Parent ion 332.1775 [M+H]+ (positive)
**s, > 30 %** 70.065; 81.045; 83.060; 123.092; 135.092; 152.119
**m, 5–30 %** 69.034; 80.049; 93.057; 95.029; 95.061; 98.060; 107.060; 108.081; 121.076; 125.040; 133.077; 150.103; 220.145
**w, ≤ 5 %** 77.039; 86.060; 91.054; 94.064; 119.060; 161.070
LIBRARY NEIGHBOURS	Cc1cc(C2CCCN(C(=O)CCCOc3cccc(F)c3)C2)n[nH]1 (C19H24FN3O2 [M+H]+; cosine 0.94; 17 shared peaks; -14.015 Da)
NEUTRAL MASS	331.1696
CANDIDATE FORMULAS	C18H22FN3O2 (+1.9 ppm), C15H26ClF4N (+3.7 ppm), C12H24F3N3O4 (-5.0 ppm), C12H27ClFN3O4 (+8.5 ppm); 37 CHNOPSFCl formulas within 10 ppm
FORMULA	C18H22FN3O2
SMILES	O=C(CCCOc1cccc(F)c1)N1CCCC(c2ccn[nH]2)C1
NAME	4-(3-fluorophenoxy)-1-[3-(1H-pyrazol-5-yl)piperidin-1-yl]butan-1-one
INSTRUMENT	Bruker timsTOF Pro 2
COLLISION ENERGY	60 eV
CCS	167.9
